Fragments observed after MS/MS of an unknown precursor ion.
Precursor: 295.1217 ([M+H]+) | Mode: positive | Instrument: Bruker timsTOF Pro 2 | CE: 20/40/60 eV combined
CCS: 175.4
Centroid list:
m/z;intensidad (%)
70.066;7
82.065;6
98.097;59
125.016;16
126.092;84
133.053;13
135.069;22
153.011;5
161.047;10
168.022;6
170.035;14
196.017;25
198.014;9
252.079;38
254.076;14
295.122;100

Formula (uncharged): C15H19ClN2O2
Structure, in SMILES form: c1(Cl)cc2c(c(NC(=O)C3CCCNC3C)c1)OCC2
Proposed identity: N-(5-chloro-2,3-dihydro-1-benzofuran-7-yl)-2-methylpiperidine-3-carboxamide
